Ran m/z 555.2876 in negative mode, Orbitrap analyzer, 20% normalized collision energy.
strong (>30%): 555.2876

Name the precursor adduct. [M-H]-
What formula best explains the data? C31H44N2O5S
